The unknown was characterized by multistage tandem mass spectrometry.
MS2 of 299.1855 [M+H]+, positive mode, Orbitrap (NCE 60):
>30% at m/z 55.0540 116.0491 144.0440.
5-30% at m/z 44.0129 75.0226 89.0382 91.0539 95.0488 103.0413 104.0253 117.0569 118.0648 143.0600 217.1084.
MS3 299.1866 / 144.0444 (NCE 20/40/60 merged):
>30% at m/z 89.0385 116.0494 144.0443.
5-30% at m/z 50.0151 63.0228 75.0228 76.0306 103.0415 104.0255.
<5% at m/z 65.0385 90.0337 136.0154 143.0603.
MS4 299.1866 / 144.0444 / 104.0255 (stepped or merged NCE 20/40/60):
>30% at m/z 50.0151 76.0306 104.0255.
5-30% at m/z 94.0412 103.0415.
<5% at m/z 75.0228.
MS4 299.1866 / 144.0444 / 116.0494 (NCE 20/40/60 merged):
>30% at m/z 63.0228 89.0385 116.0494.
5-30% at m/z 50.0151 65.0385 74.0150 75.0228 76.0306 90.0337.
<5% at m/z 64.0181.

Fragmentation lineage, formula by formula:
C17H23N4O+, minus C8H17N3 gives C9H6NO+, minus C2H2N gives C7H4O+
C17H23N4O+, minus C8H17N3 gives C9H6NO+, minus CO gives C8H6N+
Formula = C17H22N4O
Smiles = CCN(C(=O)c1ccc(-n2ccnn2)cc1)C1CCCCC1
